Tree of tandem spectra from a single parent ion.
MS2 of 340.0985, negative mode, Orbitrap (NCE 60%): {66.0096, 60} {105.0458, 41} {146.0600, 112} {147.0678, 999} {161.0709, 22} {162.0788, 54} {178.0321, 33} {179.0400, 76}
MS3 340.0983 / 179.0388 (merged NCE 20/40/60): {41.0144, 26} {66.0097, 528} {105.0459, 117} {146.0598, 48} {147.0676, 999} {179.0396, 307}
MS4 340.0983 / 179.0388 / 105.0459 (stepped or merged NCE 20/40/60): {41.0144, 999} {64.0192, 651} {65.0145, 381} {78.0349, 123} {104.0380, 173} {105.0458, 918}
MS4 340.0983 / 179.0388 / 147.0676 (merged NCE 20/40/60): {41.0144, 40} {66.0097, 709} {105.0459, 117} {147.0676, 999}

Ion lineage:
C15H14N7OS-, minus C8H7N3O gives C7H7N4S-, minus CH2N2S gives C6H5N2-
C15H14N7OS-, minus C8H7N3O gives C7H7N4S-, minus S gives C7H7N4-
adduct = [M-H]-
formula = C15H15N7OS
smiles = Cc1cc(C)n2nc(SCC(=O)NN=Cc3cccnc3)nc2n1
name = 2-[(5,7-dimethyl[1,2,4]triazolo[1,5-a]pyrimidin-2-yl)sulfanyl]-N'-(3-pyridinylmethylene)acetohydrazide
